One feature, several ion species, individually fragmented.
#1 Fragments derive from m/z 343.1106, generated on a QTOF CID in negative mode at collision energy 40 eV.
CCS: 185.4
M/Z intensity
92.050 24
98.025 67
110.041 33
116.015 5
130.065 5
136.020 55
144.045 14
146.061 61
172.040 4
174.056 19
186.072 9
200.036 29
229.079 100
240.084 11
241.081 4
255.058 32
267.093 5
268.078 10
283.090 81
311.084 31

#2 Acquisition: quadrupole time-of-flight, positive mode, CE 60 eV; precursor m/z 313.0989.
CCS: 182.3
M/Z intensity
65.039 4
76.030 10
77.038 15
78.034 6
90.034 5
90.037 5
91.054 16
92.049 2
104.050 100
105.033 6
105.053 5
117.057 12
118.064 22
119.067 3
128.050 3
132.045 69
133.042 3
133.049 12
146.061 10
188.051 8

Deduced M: 344.1179 from 343.1106 as [M-H]-, 344.1178 from 313.0989 as [M+H-CH3OH]+.
{"formula": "C18H17FN2O4", "fragments": "from the [M-H]- precursor, 283.090 C16H12FN2O2-, 229.079 C13H10FN2O-, 146.061 C9H8NO-, 136.020 C7H3FNO-, 98.025 C4H4NO2-", "smiles": "O=C(CCC(=O)OC)Nc1cccc(C(=O)Nc2cccc(F)c2)c1", "name": "methyl 3-({3-[(3-fluorophenyl)carbamoyl]phenyl}carbamoyl)propanoate"}
